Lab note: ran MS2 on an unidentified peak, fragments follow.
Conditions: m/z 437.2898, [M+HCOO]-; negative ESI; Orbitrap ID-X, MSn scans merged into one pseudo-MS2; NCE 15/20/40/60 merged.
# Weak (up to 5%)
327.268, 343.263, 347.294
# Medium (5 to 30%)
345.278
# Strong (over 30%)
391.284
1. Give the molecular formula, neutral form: C24H40O4
2. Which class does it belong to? Bile acids, alcohols and derivatives
3. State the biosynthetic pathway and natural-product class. Terpenoids > Steroids > Cholane steroids
4. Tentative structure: CC(CCC(=O)O)C1CCC2C3CCC4CC(O)CCC4(C)C3CC(O)C12C
5. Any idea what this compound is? Deoxycholic acid
6. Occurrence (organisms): Homo sapiens
